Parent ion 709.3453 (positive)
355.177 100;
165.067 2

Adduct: [2M+H]+
Neutral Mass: 354.1692
Formula: C19H22N4O3
Fragments: 355.177 C19H23N4O3+
Smiles: Cc1ccc(N2CCN(C(=O)c3c[nH]nc3C3CCOC3)CC2=O)cc1
Instrument: Bruker timsTOF Pro 2
Collision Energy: 20 eV
Ccs: 264.8
